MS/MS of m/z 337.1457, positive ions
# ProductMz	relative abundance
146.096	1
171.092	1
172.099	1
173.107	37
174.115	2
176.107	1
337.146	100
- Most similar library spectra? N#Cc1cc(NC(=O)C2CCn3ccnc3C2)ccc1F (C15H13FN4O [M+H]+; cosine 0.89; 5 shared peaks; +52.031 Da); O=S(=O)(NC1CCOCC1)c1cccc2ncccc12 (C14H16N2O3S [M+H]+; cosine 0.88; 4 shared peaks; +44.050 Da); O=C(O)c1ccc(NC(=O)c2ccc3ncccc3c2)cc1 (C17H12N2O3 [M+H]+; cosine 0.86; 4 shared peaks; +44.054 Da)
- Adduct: [M+H]+
- Give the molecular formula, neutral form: C19H17FN4O
- What's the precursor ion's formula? C19H18FN4O+
- Which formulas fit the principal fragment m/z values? 173.107 C11H13N2+
- Which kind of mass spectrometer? Orbitrap ID-X
- Which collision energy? NCE 20
